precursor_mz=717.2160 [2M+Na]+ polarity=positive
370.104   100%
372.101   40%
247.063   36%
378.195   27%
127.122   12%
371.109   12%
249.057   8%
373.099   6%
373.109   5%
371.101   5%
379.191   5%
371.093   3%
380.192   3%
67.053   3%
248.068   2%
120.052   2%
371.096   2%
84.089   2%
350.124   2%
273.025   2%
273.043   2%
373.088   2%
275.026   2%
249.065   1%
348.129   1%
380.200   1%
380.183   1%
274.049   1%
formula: C16H18ClN5O2
rdbe: 10
groups: lactam; urea; benzene ring; pyrazole; aryl chloride
smiles: Cn1ccc(NC(=O)NC2CCCN(c3ccccc3Cl)C2=O)n1
instrument: Bruker timsTOF Pro 2
collision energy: 20/40/60 eV combined
ccs: 258.6
